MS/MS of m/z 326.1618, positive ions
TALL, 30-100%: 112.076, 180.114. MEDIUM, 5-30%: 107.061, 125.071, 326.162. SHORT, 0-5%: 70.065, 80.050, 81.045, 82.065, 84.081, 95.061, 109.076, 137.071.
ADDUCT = [M+H]+
FORMULA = C17H19N5O2
FRAGMENTS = 180.114 C9H14N3O+; 137.071 C7H9N2O+; 125.071 C6H9N2O+; 112.076 C6H10NO+; 107.061 C6H7N2+
GROUPS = tertiary amine; benzene ring; morpholine; pyrazole
SMILES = c1ccc(-c2nnc(CN3CCOC(Cn4cccn4)C3)o2)cc1
INSTRUMENT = Bruker timsTOF Pro 2
COLLISION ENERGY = 20/40/60 eV combined
CCS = 174.4
